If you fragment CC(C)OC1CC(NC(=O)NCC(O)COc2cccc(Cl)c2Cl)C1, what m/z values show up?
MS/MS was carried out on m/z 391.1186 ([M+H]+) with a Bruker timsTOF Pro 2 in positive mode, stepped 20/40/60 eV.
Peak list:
dominant (>30%) at m/z 236.0246 [C9H12Cl2NO2+].
intermediate (5-30%) at m/z 130.1231 [C7H16NO+],391.1191 [C17H25Cl2N2O4+],174.9715 [C7H5Cl2O+].
minor (<5%) at m/z 218.0140 [C9H10Cl2NO+],200.9871 [C9H7Cl2O+],111.0002 [C6H4Cl+],70.0659 [C4H8N+].
CCS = 191.4
